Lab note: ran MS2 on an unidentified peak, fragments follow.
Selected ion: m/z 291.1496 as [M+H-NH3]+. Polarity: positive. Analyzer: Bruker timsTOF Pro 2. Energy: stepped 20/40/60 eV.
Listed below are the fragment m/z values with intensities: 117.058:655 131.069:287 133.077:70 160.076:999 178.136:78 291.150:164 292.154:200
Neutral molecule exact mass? 307.1685. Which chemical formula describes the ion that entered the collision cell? C19H19N2O+. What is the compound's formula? C19H21N3O. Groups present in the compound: amide; primary amine; benzene ring; pyridine. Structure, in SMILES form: Cc1nc(C2CC2)ccc1C(=O)NC1Cc2ccccc2C1N. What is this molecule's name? N-[(1R,2R)-1-amino-2,3-dihydro-1H-inden-2-yl]-6-cyclopropyl-2-methylpyridine-3-carboxamide.
